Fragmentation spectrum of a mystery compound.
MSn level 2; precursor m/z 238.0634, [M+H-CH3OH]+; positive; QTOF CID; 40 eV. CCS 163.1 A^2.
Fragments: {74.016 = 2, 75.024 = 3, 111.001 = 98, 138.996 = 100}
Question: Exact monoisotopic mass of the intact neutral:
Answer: 269.0819
Question: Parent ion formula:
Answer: C12H13ClNO2+
Question: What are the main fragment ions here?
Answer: 138.996 C7H4ClO+; 111.001 C6H4Cl+
Question: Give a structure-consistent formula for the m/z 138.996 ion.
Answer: C7H4ClO+
Question: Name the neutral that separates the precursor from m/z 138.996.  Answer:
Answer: C5H9NO
Question: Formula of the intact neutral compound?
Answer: C13H16ClNO3
Question: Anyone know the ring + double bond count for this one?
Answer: 6
Question: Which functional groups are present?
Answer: ester; amide; methoxy; benzene ring; aryl chloride
Question: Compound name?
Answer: methyl 3-[(3-chlorophenyl)formamido]-2,2-dimethylpropanoate
Question: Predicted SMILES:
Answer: COC(=O)C(C)(C)CNC(=O)c1cccc(Cl)c1
